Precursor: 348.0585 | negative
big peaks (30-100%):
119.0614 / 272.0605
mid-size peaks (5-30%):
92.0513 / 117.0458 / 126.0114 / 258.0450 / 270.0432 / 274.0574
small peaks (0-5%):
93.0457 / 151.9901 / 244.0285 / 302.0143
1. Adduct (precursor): [M-H]-
2. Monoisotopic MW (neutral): 349.0652
3. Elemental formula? C16H16ClN3O2S
4. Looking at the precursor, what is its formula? C16H15ClN3O2S-
5. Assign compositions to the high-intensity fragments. 302.0143 C14H9ClN3OS-; 272.0605 C14H11ClN3O-; 270.0432 C14H9ClN3O-; 258.0450 C13H9ClN3O-; 126.0114 C6H5ClN-; 119.0614 C7H7N2-; 117.0458 C7H5N2-; 92.0513 C6H6N-
6. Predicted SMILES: O=C(Nc1cccc(Cl)c1)c1ccc(N2CCS(=O)CC2)nc1
7. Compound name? N-(3-chlorophenyl)-6-(1-oxo-1lambda4-thiomorpholin-4-yl)pyridine-3-carboxamide
8. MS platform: Bruker timsTOF Pro 2
9. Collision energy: 40 eV
10. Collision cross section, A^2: 188.4
